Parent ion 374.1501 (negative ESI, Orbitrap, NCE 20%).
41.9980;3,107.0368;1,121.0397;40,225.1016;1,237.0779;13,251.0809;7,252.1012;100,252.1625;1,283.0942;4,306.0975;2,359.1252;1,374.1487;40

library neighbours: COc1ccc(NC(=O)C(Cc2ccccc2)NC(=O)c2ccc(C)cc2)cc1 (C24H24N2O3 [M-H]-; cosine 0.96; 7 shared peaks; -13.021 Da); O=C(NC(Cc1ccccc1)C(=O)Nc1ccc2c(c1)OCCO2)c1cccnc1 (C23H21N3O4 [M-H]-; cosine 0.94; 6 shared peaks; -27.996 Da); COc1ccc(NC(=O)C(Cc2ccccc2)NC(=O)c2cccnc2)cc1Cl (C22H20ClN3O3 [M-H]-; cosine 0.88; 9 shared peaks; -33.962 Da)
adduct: [M-H]-
formula: C22H21N3O3
smiles: COc1ccc(NC(=O)C(Cc2ccccc2)NC(=O)c2cccnc2)cc1
